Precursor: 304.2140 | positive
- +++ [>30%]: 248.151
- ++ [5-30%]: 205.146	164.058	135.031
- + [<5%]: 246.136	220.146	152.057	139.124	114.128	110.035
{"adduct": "[M+H]+", "candidate_formulas": "C13H26FN5O2 (-1.1 ppm), C16H25N5O (+2.7 ppm), C15H30ClN3O (-3.4 ppm), C11H25F4N5 (+7.0 ppm); 8 CHNOPSFCl formulas within 10 ppm", "formula": "C16H25N5O", "smiles": "CCC1CCCN(c2nc3c(cnn3C(C)(C)C)c(=O)[nH]2)C1", "instrument": "Bruker timsTOF Pro 2", "collision_energy": "40 eV", "ccs": "176.2"}
